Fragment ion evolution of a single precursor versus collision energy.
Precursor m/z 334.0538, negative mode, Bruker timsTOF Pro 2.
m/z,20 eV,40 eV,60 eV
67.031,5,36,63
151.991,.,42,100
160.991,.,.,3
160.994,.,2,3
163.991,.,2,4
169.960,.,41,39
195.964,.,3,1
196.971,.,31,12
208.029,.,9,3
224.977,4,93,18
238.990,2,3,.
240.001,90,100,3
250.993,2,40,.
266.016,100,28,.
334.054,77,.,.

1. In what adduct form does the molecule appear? [M-H]-
2. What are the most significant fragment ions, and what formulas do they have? 266.016 C11H9ClN3OS-; 250.993 C10H6ClN3OS-; 240.001 C9H7ClN3OS-; 224.977 C8H4ClN3OS-; 67.031 C3H3N2-
3. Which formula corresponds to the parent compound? C14H14ClN5OS
4. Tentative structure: COc1ccc(Cl)cc1-c1nnc(SCCn2cccn2)[nH]1
